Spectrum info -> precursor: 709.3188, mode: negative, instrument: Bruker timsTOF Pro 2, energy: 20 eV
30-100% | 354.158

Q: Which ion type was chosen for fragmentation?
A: [2M-H]-
Q: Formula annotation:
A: C18H21N5O3
Q: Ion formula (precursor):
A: C36H41N10O6-
Q: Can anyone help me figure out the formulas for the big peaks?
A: 354.158 C18H20N5O3-
